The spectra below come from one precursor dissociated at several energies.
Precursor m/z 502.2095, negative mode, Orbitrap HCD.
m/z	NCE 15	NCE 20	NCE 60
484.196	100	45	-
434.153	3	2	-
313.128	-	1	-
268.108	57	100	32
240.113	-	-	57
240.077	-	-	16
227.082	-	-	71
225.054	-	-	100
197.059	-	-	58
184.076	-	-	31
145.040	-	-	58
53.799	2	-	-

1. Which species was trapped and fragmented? [M-H]-
2. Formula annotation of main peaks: 240.113 C14H14N3O-, 240.077 C13H10N3O2-, 227.082 C13H11N2O2-, 184.076 C12H10NO-, 145.040 C8H5N2O-
3. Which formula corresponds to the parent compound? C27H29N5O5
4. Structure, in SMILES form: CC(C)C1(O)NC(=O)C(CC2(O)c3ccccc3N3C(=O)C(C)(C)NC32)n2c1nc1ccccc1c2=O
5. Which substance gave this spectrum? Scequinadoline I
6. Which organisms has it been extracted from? Pseudallescheria boydii
